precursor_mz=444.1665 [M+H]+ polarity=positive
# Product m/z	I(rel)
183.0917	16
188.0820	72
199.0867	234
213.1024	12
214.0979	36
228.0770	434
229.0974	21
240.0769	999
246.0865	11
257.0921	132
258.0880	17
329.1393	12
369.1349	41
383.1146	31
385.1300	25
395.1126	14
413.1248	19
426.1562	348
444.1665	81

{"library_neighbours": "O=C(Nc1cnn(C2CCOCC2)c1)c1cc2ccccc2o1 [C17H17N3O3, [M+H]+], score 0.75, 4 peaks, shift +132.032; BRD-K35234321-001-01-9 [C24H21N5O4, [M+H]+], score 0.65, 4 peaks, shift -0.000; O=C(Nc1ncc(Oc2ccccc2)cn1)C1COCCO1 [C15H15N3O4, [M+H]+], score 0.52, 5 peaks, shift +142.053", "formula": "C24H21N5O4", "precursor_ion": "C24H22N5O4+", "fragments": "426.1562 C24H20N5O3+; 240.0769 C13H10N3O2+; 228.0770 C12H10N3O2+", "np_class": "Alkaloids / Anthranilic acid alkaloids / Quinazoline alkaloids", "groups": "lactam, secondary amine, benzene ring, pyrimidine", "smiles": "O=C1C2CC3(OC(c4nc5ccccc5c(=O)n42)N1C)c1ccccc1N1C(=O)C(C)NC13", "name": "Cottoquinazoline F", "reported_from": "Aspergillus fischeri", "instrument": "Orbitrap ID-X", "collision_energy": "20% (normalized)"}
